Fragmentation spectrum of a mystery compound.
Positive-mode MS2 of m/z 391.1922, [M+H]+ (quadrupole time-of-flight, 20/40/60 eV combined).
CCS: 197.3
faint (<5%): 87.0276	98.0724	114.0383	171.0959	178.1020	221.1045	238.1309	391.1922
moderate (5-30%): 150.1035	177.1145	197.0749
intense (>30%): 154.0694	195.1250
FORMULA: C18H26N6O2S
GROUPS: lactam; urea; pyrazole; thiazole
SMILES: Cc1nc(C(C)(C)NC(=O)NC2CCCN(c3ccn(C)n3)C2=O)sc1C
